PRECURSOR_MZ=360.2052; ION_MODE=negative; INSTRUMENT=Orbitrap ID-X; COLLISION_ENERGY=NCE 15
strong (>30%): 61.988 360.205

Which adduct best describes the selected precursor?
[M+Cl]-
Formula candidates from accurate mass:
C12H32ClN7O (+0.3 ppm), C15H33F2N3S (-1.6 ppm), C17H31N3O3 (-2.3 ppm); 7 CHNOPSFCl formulas within 5 ppm
Write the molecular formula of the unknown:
C17H31N3O3
Unsaturation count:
4
Can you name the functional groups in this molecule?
amide; urea; piperazine
Molecular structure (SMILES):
C1COC(C)(C)CC1NC(=O)N1CCN(C(=O)C(C)(C)C)CC1
